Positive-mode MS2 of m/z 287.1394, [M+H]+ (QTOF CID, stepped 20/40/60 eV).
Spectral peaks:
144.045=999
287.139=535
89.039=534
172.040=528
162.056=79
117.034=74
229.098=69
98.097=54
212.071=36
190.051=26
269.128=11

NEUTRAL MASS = 286.1317
FORMULA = C16H18N2O3
SMILES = CC1CN(C(=O)c2cc3ccccc3c(=O)[nH]2)CC(C)O1
